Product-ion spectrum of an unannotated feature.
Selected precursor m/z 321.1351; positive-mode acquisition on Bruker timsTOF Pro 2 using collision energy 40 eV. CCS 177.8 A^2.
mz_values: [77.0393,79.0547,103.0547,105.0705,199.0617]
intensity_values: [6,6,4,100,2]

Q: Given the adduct [M+H]+, what is the neutral mass? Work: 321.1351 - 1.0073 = 320.1278 Da.
Accurate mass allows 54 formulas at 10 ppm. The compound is C18H16N4O2 (+1.6 ppm, 13 rings plus double bonds).
What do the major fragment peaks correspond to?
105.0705 C8H9+, loss of C10H8N4O2
103.0547 C8H7+, loss of C10H10N4O2
79.0547 C6H7+, loss of C12H10N4O2
77.0393 C6H5+, loss of C12H12N4O2; phenyl
Fragmentation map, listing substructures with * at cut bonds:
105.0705 *Cc1ccc(C)cc1
103.0547 *Cc1ccc(C)cc1
79.0547 *c1ccc(*)cc1
77.0393 *c1ccc(*)cc1
The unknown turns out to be N-{1-[(4-methylphenyl)methyl]-2-oxo-1,2-dihydropyridin-3-yl}pyrazine-2-carboxamide; its formula is C18H16N4O2 and its SMILES is c1cc(Cn2cccc(NC(=O)c3cnccn3)c2=O)ccc1C.
